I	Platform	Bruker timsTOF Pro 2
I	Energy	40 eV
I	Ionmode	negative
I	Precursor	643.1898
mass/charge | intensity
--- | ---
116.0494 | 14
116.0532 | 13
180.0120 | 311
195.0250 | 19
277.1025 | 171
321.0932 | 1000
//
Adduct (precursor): [2M-H]-
What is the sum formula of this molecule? C15H18N2O4S
Any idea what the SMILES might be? Cc1ccc(C#N)cc1S(=O)(=O)N1CCC(C(=O)O)C(C)C1
Identify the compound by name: 1-(5-cyano-2-methylbenzenesulfonyl)-3-methylpiperidine-4-carboxylic acid
